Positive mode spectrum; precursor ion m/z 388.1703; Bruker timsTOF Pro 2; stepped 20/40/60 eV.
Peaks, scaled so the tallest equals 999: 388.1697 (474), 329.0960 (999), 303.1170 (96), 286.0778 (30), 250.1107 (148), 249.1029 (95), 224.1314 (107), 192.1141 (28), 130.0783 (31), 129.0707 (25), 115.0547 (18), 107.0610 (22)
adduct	[M+H]+
formula	C20H25N3O3S
name	6-(7-methanesulfonyl-2,3,4,5-tetrahydro-1H-3-benzazepin-3-yl)-N-propylpyridine-3-carboxamide
smiles	CCCNC(=O)c1ccc(N2CCc3ccc(S(C)(=O)=O)cc3CC2)nc1
